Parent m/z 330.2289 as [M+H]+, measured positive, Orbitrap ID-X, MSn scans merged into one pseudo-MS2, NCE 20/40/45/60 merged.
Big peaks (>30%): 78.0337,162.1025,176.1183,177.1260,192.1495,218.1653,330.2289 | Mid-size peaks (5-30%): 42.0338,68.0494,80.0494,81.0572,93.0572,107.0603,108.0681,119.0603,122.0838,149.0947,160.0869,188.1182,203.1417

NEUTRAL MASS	329.2216
CANDIDATE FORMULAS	C18H27N5O (+0.2 ppm), C10H29ClFN9 (-0.7 ppm), C13H27F4N5 (+4.1 ppm), C17H31NO5 (+4.3 ppm); 7 CHNOPSFCl formulas within 5 ppm
FORMULA	C18H27N5O
FRAGMENTS	218.1653 C13H20N3+, 192.1495 C11H18N3+, 177.1260 C10H15N3+, 176.1183 C10H14N3+, 162.1025 C9H12N3+
NAME	4-tert-butyl-2-methyl-6-{4-[(2-methyl-1,3-oxazol-4-yl)methyl]piperazin-1-yl}pyrimidine
SMILES	n1c(C(C)(C)C)cc(N2CCN(Cc3coc(C)n3)CC2)nc1C
